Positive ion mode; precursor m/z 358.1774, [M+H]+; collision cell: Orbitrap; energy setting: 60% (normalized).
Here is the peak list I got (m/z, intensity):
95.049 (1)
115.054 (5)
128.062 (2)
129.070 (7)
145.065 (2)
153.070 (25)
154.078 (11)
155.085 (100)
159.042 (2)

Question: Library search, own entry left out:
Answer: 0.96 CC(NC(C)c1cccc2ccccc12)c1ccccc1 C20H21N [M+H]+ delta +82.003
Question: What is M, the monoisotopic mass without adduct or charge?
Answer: 357.1704
Question: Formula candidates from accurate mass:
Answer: C22H22F3N (-0.9 ppm), C11H25ClFN7O3 (+2.7 ppm), C9H21F6N7O (-3.0 ppm), C15H29ClFNO5 (-4.8 ppm); 26 CHNOPSFCl formulas within 5 ppm
Question: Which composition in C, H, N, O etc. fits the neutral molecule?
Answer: C22H22F3N
Question: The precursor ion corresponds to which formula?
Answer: C22H23F3N+
Question: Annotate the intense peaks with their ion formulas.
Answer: 155.085 C12H11+, 154.078 C12H10+, 153.070 C12H9+, 129.070 C10H9+, 115.054 C9H7+
Question: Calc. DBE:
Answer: 11
Question: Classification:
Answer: Benzenoids / Naphthalenes
Question: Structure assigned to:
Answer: Cinacalcet
Question: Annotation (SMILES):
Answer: CC(NCCCc1cccc(C(F)(F)F)c1)c1cccc2ccccc12
